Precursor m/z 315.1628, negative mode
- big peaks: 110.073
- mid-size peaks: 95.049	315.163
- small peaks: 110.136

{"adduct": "[M-H]-", "neutral_mass": "316.1699", "candidate_formulas": "C17H21FN4O (+0.4 ppm), C20H20N4 (+4.0 ppm), C16H25FO5 (+4.7 ppm); 26 CHNOPSFCl formulas within 10 ppm", "formula": "C17H21FN4O", "fragments": "110.073 C5H8N3-; 95.049 C6H7O-", "smiles": "Cc1cc(NC(=O)N2CCCC2Cc2ccc(F)cc2)n(C)n1", "instrument": "Bruker timsTOF Pro 2", "collision_energy": "20 eV", "ccs": "180.8"}
